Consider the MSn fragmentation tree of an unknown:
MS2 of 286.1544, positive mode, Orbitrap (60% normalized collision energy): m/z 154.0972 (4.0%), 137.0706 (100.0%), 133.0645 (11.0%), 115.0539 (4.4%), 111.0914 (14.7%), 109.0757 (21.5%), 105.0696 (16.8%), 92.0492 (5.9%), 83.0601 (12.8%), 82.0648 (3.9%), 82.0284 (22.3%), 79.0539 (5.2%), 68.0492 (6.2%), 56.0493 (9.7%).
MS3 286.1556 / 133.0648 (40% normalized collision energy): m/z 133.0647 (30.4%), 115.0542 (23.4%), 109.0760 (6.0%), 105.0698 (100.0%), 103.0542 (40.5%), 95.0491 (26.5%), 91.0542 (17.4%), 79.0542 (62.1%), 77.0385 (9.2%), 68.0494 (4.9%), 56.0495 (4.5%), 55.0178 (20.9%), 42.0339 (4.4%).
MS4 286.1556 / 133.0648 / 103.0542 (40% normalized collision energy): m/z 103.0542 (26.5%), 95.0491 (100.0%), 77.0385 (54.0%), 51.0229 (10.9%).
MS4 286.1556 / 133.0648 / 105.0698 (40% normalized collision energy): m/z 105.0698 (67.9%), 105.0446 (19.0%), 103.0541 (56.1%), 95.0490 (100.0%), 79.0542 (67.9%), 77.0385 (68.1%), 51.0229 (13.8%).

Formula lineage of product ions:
C16H20N3O2+, minus C7H11N3O gives C9H9O+, minus CH2O gives C8H7+
C16H20N3O2+, minus C7H11N3O gives C9H9O+, minus CO gives C8H9+
{"adduct": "[M+H]+", "formula": "C16H19N3O2", "smiles": "CCc1nn(C)cc1C(=O)NC1c2ccccc2CC1O"}
